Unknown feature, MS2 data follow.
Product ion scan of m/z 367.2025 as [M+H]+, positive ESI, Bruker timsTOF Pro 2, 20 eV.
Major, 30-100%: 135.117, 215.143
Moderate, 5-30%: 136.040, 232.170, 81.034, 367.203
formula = C22H26N2O3
groups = amide, pyridine, furan
smiles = c1(CN(C(=O)Cn2ccccc2=O)C23CC4CC(CC(C4)C2)C3)ccco1
